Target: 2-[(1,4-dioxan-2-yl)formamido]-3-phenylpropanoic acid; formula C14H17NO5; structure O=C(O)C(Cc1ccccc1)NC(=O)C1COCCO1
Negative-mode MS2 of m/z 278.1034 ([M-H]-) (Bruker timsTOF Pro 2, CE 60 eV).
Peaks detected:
mz: [116.0501,91.0547,103.0537,118.0660,117.0338]
i: [100,68,58,27,2]
annotation: ["C8H6N-","C7H7-","C8H7-","C8H8N-",null]
CCS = 176.0
